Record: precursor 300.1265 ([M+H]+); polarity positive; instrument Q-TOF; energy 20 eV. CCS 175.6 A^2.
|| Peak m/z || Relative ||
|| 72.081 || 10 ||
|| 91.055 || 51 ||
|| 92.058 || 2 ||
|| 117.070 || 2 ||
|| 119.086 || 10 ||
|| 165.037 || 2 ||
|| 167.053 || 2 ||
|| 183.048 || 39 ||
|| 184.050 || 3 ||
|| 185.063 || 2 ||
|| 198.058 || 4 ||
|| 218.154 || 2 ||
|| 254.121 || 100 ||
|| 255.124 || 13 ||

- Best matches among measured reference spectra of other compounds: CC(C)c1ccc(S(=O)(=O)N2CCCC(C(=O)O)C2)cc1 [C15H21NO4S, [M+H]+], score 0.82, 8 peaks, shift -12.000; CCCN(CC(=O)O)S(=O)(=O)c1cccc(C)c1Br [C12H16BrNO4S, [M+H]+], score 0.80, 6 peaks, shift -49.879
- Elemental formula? C14H21NO4S
- formula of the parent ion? C14H22NO4S+
- Can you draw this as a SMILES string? CCCc1ccccc1S(=O)(=O)NC(C(=O)O)C(C)C
